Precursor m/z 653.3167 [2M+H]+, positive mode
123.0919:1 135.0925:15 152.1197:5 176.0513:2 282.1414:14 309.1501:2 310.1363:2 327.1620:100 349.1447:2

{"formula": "C18H19FN4O", "fragments": "327.1620 C18H20FN4O+", "rdbe": "11", "smiles": "O=C(Cc1c[nH]c2cc(F)ccc12)NCc1[nH]nc2c1CCCC2", "instrument": "Bruker timsTOF Pro 2", "collision_energy": "40 eV", "ccs": "244.4"}
